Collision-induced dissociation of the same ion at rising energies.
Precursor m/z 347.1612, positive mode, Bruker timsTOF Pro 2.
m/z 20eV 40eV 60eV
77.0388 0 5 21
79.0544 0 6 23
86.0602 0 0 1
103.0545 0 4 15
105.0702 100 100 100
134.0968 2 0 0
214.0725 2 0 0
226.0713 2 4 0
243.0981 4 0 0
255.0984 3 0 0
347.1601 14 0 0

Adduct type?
[M+H]+
Major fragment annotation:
105.0702 C8H9+, 103.0545 C8H7+, 79.0544 C6H7+, 77.0388 C6H5+
Anyone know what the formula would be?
C18H22N2O5
Structure, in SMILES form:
Cc1ccc(CN2CC(C(=O)N3CCOC(C(=O)O)C3)CC2=O)cc1
